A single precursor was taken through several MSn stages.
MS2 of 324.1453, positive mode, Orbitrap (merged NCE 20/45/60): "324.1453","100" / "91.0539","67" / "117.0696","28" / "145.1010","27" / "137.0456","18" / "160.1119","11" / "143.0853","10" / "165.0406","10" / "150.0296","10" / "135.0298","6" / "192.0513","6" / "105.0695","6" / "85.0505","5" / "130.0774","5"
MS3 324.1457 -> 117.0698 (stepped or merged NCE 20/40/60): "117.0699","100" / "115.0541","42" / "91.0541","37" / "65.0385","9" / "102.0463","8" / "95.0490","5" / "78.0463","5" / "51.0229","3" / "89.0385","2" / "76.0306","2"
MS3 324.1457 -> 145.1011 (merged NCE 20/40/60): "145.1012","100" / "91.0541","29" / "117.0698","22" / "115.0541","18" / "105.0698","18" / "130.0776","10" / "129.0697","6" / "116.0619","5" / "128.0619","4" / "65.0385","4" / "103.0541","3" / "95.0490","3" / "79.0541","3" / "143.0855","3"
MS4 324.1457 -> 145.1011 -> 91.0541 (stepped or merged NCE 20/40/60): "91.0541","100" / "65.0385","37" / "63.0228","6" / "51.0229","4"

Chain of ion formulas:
C17H18N5O2+ -(C8H9N5O2)-> C9H9+
C17H18N5O2+ -(C6H5N5O2)-> C11H13+ -(C4H6)-> C7H7+
{"adduct": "[M+H]+", "formula": "C17H17N5O2", "smiles": "C1CC(Cc2ccccc2)CN1C(=O)c1cc(=O)n2[nH]cnc2n1"}
